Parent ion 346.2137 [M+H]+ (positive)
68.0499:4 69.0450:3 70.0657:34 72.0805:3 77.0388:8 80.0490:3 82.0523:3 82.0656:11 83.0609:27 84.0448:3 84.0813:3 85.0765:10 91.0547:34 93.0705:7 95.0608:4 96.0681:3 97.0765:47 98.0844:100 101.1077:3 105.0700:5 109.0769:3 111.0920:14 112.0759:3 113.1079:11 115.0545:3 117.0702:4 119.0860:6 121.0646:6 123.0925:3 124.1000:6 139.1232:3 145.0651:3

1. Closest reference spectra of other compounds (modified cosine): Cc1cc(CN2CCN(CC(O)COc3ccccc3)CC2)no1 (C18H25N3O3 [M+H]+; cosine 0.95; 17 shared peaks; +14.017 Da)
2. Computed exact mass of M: 345.2052
3. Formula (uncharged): C19H27N3O3
4. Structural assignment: Cc1ccc(OCC(O)CN2CCN(Cc3cc(C)on3)CC2)cc1
5. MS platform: Bruker timsTOF Pro 2
6. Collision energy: 60 eV
7. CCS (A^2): 186.8
